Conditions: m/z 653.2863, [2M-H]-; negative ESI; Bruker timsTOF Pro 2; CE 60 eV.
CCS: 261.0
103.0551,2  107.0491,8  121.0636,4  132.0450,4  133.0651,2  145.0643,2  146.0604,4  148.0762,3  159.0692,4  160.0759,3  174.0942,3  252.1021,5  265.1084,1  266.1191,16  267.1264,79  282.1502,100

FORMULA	C19H21NO4
RDBE	10
SMILES	COc1cccc(C(C(=O)O)N2CCc3cc(OC)ccc3C2)c1
